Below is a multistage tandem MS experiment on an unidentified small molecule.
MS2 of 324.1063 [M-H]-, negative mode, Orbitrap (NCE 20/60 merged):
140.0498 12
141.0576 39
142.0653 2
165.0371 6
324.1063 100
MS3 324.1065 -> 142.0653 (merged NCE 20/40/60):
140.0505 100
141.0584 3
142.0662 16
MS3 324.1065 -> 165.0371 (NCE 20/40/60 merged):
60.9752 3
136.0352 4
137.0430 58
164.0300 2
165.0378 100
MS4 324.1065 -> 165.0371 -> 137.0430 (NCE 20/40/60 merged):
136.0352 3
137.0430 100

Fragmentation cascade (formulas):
C19H18NO2S- -(C9H10O2S)-> C10H8N-
C19H18NO2S- -(C10H9NO)-> C9H9OS- -(CO)-> C8H9S-
Predicted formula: C19H19NO2S
Canonical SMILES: Cc1cc(C)c(S(=O)(=O)Nc2cccc3ccccc23)c(C)c1
